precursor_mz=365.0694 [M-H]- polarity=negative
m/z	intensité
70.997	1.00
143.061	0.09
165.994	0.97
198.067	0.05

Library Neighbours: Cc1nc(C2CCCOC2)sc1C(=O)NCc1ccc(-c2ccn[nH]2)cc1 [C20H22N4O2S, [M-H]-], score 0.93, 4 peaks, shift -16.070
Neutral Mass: 366.0762
Formula: C16H13F3N4OS
Fragments: 198.067 C11H8N3O-; 165.994 C5H3F3NS-; 143.061 C9H7N2-
Groups: amide; benzene ring; pyrazole; thiazole; trifluoromethyl
Smiles: c1(CNC(=O)c2sc(C(F)(F)F)nc2C)ccc(-c2ccn[nH]2)cc1
Instrument: Bruker timsTOF Pro 2
Collision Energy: 40 eV
Ccs: 186.9
